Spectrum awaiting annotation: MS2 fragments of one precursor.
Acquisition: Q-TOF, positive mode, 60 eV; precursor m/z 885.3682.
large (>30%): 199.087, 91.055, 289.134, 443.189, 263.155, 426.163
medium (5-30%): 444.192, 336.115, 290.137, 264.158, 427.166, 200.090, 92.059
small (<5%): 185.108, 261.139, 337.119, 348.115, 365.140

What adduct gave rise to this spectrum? [2M+H]+. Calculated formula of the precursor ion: C52H47F2N8O4+. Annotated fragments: 185.108 C12H13N2+. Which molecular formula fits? C26H23FN4O2. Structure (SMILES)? Cc1ccc(-c2nn(Cc3ccccc3)cc2C(=O)Nc2ccc(F)c(C(N)=O)c2)cc1C.
